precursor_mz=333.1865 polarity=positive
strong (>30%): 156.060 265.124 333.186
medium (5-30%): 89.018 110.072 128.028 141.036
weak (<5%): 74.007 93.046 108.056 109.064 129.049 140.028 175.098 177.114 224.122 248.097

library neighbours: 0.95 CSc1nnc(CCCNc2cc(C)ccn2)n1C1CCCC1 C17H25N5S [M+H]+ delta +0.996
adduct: [M+H]+
candidate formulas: C13H25FN6OS (-0.7 ppm), C17H30Cl2N2 (+1.9 ppm), C16H24N6S (+2.7 ppm), C8H20F4N10 (-4.9 ppm), C17H29FO3S (-8.8 ppm); 32 CHNOPSFCl formulas within 10 ppm
formula: C16H24N6S
fragments: 265.124 C11H17N6S+, 156.060 C6H10N3S+, 110.072 C5H8N3+
smiles: CSc1nnc(CCCNc2nccc(C)n2)n1C1CCCC1
instrument: Bruker timsTOF Pro 2
collision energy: stepped 20/40/60 eV
ccs: 181.2
